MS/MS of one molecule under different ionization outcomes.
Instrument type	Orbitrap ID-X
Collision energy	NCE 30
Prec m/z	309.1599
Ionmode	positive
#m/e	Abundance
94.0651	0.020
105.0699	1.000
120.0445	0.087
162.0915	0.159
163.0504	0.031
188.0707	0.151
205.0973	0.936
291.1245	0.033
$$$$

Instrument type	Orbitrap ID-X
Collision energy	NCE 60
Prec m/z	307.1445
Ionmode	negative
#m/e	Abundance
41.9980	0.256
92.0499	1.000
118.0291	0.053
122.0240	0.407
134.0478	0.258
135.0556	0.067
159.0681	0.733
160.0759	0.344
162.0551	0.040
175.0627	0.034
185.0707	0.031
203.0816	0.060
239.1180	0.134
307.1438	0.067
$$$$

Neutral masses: 308.1526 from 309.1599 as [M+H]+; 308.1518 from 307.1445 as [M-H]-.
Molecular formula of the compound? C19H20N2O2. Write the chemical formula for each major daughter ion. from the [M-H]- precursor, 160.0759 C10H10NO-; 159.0681 C10H9NO-; 134.0478 C7H6N2O-; 92.0499 C6H6N-; 41.9980 CNO-. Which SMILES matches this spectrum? CC(NC(=O)c1ccc(NC(=O)C2CC2)cc1)c1ccccc1. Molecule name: 4-[(cyclopropylcarbonyl)amino]-N-(1-phenylethyl)benzamide.
